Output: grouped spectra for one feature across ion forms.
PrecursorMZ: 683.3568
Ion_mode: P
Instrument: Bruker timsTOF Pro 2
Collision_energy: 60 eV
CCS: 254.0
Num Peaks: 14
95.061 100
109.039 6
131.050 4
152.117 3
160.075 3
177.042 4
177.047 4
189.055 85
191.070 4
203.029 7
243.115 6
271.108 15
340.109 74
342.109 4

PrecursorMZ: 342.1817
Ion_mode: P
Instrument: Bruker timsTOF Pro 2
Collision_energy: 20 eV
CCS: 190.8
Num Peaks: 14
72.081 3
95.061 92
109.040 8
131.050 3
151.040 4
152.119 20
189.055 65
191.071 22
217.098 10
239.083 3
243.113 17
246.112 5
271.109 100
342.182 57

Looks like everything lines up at 341.1748 from 683.3568 as [2M+H]+; 341.1744 from 342.1817 as [M+H]+ neutral.
FORMULA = C19H23N3O3
FRAGMENTS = from the [M+H]+ precursor, 217.098 C12H13N2O2+, 191.071 C11H11O3+, 189.055 C11H9O3+, 152.119 C8H14N3+, 95.061 C5H7N2+
SMILES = COc1cccc2c1OCC(C(=O)N(Cc1cnn(C)c1)C(C)C)=C2
NAME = 8-methoxy-N-[(1-methyl-1H-pyrazol-4-yl)methyl]-N-(propan-2-yl)-2H-chromene-3-carboxamide
